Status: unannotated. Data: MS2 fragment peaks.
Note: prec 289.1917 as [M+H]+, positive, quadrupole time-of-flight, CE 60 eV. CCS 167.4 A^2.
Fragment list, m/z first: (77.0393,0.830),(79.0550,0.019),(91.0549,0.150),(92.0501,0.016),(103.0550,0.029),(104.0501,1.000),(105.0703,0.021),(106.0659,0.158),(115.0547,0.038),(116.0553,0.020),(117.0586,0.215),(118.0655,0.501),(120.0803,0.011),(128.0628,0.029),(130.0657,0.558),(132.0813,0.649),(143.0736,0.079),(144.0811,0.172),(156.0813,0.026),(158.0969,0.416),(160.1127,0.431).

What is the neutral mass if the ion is [M+H]+? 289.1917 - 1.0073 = 288.1844 Da.
Even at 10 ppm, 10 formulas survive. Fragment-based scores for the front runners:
C10H24N8S -0.1 ppm, 22%
C17H24N2O2 +2.2 ppm, 95%
C7H22F2N8O2 +3.6 ppm, 12%
C10H21FN8O +7.6 ppm, 45%
Note: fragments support C17H24N2O2 best. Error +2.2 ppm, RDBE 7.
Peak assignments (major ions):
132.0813 C9H10N+, loss of C8H15NO2
130.0657 C9H8N+, loss of C8H17NO2
118.0655 C8H8N+, loss of C9H17NO2
104.0501 C7H6N+, loss of C10H19NO2
77.0393 C6H5+, loss of C11H20N2O2; phenyl
Product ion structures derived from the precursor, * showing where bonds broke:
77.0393 *c1ccccc1
Solution: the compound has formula C17H24N2O2 and SMILES CN(CC1(C(=O)O)CC1)C1CCCN(c2ccccc2)C1.
Caveat: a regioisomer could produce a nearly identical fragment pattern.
